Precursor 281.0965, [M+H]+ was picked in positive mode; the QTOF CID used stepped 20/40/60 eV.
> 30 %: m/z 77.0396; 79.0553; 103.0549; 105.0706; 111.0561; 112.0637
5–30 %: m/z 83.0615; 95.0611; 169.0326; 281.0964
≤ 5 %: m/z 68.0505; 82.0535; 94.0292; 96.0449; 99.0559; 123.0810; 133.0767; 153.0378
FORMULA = C13H16N2O3S
SMILES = CCc1cccc(S(=O)(=O)NCCc2cnoc2)c1
